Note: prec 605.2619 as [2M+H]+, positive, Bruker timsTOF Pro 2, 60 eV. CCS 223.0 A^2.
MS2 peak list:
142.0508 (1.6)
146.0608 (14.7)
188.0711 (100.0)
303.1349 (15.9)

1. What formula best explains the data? C16H18N2O4
2. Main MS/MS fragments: 303.1349 C16H19N2O4+, 188.0711 C11H10NO2+, 146.0608 C9H8NO+
3. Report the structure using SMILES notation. CC(=O)N1CCc2cc(C(=O)N3CCC(C(=O)O)C3)ccc21
4. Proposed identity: 1-(1-acetyl-2,3-dihydro-1H-indole-5-carbonyl)pyrrolidine-3-carboxylic acid
